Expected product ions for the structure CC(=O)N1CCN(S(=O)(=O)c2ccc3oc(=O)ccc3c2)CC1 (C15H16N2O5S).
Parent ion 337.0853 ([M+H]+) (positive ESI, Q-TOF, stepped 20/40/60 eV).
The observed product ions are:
mz,intensity,formula
337.086,152,C15H17N2O5S+
297.074,70,
295.076,999,C13H15N2O4S+
117.034,60,C8H5O+
89.039,62,
86.084,98,C4H10N2+
85.076,412,C4H9N2+
